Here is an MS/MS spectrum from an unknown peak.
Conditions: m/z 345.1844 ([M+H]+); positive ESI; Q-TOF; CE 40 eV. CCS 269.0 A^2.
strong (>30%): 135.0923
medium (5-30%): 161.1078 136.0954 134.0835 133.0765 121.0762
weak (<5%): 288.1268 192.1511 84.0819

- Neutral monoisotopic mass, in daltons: 344.1768
- Formula, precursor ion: C19H26ClN4+
- What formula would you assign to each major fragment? 161.1078 C10H13N2+, 135.0923 C8H11N2+, 133.0765 C8H9N2+
- m/z 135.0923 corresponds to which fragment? C8H11N2+
- Which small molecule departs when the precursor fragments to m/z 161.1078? C9H13ClN2
- From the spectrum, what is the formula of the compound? C19H25ClN4
- rdbe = 9
- Substructures: secondary amine, tertiary amine, aniline nitrogen, benzene ring, pyridine, piperazine, aryl chloride
- Structure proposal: CN1CCN(c2ccc(CNCc3ccc(C)c(Cl)c3)cn2)CC1
